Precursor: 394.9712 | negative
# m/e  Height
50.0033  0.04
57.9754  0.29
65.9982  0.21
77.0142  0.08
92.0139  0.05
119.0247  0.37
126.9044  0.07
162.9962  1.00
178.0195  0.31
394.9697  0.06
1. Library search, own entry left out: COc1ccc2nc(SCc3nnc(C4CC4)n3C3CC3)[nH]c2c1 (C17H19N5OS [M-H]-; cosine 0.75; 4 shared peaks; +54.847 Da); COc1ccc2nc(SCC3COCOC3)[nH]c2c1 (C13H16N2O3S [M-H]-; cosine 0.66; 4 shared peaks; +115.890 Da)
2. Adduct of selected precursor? [M-H]-
3. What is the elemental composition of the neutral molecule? C15H13IN2OS
4. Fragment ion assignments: 178.0195 C8H6N2OS-; 162.9962 C7H3N2OS-; 126.9044 I-
5. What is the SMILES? COc1ccc2nc(SCc3cccc(I)c3)[nH]c2c1
6. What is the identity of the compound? 2-{[(3-IODOPHENYL)METHYL]SULFANYL}-5-METHOXY-1H-1,3-BENZODIAZOLE
7. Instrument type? Orbitrap ID-X, MSn scans merged into one pseudo-MS2
8. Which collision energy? merged NCE 20/30/40/60
